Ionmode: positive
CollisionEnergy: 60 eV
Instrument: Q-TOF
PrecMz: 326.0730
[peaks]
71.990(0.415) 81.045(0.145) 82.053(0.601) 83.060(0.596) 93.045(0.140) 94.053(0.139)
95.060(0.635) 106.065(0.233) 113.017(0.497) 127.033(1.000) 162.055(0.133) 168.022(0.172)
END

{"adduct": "[M+H]+", "neutral_mass": "325.0652", "formula": "C14H16ClN3O2S", "smiles": "COc1cc(Cl)c(C)cc1NC(=O)CSc1nccn1C", "name": "N-(4-chloro-2-methoxy-5-methylphenyl)-2-[(1-methyl-1H-imidazol-2-yl)sulfanyl]acetamide"}
